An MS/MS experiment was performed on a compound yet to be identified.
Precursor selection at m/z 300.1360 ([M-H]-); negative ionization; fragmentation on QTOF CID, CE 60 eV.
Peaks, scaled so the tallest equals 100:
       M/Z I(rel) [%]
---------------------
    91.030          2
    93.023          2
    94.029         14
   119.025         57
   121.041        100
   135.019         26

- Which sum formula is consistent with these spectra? C16H19N3O3
- Annotation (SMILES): C(C(=O)NCCC1=CCCCC1)n1c(=O)oc2cccnc21
